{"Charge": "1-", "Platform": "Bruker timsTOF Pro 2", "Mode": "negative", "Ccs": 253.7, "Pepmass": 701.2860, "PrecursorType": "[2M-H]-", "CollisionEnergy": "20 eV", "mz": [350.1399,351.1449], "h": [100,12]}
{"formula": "C21H21NO4", "fragments": "350.1399 C21H20NO4-"}
